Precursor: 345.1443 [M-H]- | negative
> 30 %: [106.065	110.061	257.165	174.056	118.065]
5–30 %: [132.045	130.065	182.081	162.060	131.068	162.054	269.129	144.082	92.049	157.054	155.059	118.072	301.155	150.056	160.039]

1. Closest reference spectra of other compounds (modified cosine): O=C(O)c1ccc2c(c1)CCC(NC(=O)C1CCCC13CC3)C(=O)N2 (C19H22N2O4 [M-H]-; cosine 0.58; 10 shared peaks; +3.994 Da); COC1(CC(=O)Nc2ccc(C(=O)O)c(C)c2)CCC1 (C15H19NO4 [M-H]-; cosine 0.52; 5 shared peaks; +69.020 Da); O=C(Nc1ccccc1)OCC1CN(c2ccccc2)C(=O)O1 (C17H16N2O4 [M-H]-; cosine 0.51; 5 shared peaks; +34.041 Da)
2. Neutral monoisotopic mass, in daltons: 346.1529
3. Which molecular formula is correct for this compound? C18H22N2O5
4. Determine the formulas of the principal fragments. 257.165 C16H21N2O-; 110.061 C6H8NO-; 106.065 C7H8N-
5. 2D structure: O=C(O)c1ccc2c(c1)CCC(NC(=O)C1(CCOC)CC1)C(=O)N2
6. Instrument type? Bruker timsTOF Pro 2
7. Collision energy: 40 eV
8. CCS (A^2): 189.7
